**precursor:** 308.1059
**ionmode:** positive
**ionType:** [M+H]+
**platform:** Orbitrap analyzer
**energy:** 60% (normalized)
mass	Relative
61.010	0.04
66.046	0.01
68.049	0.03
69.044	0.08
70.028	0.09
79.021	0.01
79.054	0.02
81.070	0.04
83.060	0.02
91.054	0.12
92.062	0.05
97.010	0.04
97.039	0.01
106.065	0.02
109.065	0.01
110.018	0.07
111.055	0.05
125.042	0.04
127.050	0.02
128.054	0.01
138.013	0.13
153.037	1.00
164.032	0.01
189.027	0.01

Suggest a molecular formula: C14H17N3O3S
Candidate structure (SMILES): CCc1sc(C(=O)N2CCN3C(=O)NC(=O)C3C2)cc1C
